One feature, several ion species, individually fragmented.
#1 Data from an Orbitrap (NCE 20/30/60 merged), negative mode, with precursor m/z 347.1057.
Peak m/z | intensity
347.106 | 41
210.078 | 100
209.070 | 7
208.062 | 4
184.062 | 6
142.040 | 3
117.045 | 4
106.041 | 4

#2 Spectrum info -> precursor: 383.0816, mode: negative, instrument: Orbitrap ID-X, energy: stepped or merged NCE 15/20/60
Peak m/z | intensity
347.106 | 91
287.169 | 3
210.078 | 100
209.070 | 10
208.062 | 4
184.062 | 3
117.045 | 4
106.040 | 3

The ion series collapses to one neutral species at 348.1130 from 347.1057 as [M-H]-; 348.1122 from 383.0816 as [M+Cl]-.
FORMULA	C18H13FN6O
FRAGMENTS	from the [M-H]- precursor, 210.078 C11H8N5-; 209.070 C11H7N5-; 208.062 C11H6N5-
SMILES	Cc1c(C(=O)Nc2ccc(F)cc2)cnc2nc(-c3cccnc3)nn12
